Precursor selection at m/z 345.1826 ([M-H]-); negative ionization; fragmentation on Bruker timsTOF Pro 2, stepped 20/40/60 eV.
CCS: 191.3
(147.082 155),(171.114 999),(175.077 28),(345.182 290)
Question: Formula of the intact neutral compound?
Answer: C19H26N2O4
Question: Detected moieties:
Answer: carboxylic acid, amide, tertiary amine, benzene ring, piperidine
Question: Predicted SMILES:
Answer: c1c(C)c(C)cc2c1OCC2C(=O)N1CCC(N(C)CC(=O)O)CC1
